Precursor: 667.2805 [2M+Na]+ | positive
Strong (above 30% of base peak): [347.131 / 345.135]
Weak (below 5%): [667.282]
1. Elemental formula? C17H23ClN2O2
2. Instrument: Bruker timsTOF Pro 2
3. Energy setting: 20 eV
4. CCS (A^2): 253.6
